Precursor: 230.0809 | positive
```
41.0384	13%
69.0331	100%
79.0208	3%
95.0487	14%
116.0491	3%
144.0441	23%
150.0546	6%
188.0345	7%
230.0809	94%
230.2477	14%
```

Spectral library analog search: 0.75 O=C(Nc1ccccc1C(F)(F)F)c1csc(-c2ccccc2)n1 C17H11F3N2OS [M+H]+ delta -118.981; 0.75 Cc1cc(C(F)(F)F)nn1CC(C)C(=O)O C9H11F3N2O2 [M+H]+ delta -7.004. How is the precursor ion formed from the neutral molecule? [M+H]+. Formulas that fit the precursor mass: C11H13F2NS (-0.2 ppm), C13H11NO3 (-1.2 ppm), C6H17ClN3O2P (-4.7 ppm); 8 CHNOPSFCl formulas within 5 ppm. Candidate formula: C13H11NO3. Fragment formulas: 188.0345 C10H6NO3+, 144.0441 C9H6NO+, 116.0491 C8H6N+, 41.0384 C3H5+. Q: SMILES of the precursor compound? O=C(O)c1c(-c2ccccc2)noc1C1CC1. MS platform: Orbitrap ID-X. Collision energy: stepped or merged NCE 20/30/60.
